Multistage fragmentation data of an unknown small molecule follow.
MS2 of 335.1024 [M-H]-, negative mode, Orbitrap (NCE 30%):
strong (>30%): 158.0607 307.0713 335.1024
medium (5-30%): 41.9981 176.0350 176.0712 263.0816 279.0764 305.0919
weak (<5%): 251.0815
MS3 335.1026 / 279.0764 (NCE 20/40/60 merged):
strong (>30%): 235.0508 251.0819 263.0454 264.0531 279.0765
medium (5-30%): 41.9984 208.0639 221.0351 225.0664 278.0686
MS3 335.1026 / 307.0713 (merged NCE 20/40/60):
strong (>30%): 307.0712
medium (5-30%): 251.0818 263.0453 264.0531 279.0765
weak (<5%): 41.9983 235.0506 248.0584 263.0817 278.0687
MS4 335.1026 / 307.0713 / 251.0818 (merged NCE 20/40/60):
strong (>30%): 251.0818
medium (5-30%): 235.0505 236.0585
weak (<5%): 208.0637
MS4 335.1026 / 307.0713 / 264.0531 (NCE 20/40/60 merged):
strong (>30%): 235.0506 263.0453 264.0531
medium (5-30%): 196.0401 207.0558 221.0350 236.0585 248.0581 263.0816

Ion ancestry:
C19H15N2O4-, minus C3H4O gives C16H11N2O3-
C19H15N2O4-, minus C2H4 gives C17H11N2O4-, minus C2O2 gives C15H11N2O2-
C19H15N2O4-, minus C2H4 gives C17H11N2O4-, minus C2H3O gives C15H8N2O3-
- Molecular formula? C19H16N2O4
- 2D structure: Cn1cc(C(=O)Nc2ccc3c(c2)OCCO3)c2ccccc2c1=O
- Name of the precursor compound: CeMMEC1
